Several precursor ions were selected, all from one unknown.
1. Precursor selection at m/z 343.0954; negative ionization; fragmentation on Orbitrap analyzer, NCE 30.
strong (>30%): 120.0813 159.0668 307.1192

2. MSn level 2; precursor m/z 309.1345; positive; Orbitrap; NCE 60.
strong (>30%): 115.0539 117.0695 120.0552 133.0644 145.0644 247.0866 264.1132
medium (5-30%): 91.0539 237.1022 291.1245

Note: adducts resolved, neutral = 308.1260 from 343.0954 as [M+Cl]-, 308.1272 from 309.1345 as [M+H]+.
Q: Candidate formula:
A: C17H16N4O2
Q: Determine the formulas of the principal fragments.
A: from the [M+Cl]- precursor, 307.1192 C17H15N4O2-, 159.0668 C8H7N4-, 120.0813 C8H10N-
Q: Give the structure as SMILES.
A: OC(CNc1ncnc2ncccc12)c1ccc2c(c1)CCO2
